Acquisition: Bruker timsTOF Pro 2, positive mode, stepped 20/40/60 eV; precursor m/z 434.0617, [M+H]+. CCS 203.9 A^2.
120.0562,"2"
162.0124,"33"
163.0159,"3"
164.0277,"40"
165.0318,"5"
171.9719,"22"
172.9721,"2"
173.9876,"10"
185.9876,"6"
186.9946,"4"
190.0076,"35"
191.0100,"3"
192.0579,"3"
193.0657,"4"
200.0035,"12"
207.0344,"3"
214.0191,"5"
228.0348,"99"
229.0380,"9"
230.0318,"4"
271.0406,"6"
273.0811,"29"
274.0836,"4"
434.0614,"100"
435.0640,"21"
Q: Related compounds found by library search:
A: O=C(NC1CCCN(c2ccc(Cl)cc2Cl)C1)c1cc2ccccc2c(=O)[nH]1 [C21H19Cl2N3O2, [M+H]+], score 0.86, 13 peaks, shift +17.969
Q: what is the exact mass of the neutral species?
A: 433.0531
Q: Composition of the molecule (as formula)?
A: C19H17Cl2N5OS
Q: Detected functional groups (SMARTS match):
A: amide, aniline nitrogen, benzene ring, piperidine, thiazole, pyrimidine, aryl chloride
Q: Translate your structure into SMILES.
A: O=C(NC1CCCN(c2ccc(Cl)cc2Cl)C1)c1cnc(-c2ncccn2)s1
